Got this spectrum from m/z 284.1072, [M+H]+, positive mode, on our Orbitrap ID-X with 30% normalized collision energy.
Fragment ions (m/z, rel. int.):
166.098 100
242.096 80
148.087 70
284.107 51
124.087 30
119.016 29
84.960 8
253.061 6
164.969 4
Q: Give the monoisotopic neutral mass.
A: 283.0991
Q: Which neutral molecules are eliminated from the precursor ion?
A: C2H2O (ketene) to 242.096
Q: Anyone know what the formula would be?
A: C12H17N3O3S
Q: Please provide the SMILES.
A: CC(=O)Nc1cc(C2CC2)nn1C1CCS(=O)(=O)C1
